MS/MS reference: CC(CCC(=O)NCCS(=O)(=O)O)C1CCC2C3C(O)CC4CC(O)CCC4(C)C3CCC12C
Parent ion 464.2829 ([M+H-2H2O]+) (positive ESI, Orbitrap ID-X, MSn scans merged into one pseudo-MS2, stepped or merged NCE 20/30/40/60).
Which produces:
[44.049, 531] = C2H6N+; [55.054, 346] = C4H7+; [81.070, 441] = C6H9+; [91.054, 297] = C7H7+; [93.070, 360] = C7H9+;
[95.085, 434] = C7H11+; [105.070, 407] = C8H9+; [107.085, 415] = C8H11+; [108.011, 305] = C2H6NO2S+; [109.101, 264] = C8H13+;
[119.085, 399] = C9H11+; [121.101, 306] = C9H13+; [126.022, 866] = C2H8NO3S+; [133.101, 389] = C10H13+; [145.101, 276] = C11H13+;
[201.163, 1000] = C15H21+; [208.063, 574] = C7H14NO4S+; [215.179, 749] = C16H23+; [339.268, 258] = C24H35O+; [464.283, 442] = C26H42NO4S+
